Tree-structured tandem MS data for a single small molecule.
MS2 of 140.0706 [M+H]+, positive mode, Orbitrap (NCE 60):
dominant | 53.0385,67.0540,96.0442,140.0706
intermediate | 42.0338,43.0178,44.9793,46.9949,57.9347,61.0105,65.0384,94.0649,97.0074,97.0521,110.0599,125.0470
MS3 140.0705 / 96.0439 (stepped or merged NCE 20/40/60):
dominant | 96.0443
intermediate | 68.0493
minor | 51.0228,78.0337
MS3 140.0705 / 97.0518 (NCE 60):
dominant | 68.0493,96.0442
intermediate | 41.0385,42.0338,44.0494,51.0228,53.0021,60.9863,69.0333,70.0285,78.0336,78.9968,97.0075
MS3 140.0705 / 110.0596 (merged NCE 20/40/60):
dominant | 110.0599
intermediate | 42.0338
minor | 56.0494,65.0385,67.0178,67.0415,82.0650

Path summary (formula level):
C7H10NO2+, minus C2H4O gives C5H6NO+
C7H10NO2+, minus C2H3O gives C5H7NO+
C7H10NO2+, minus CH2O gives C6H8NO+
formula	C7H9NO2
name	deferiprone
smiles	c1(=O)ccn(C)c(C)c1O
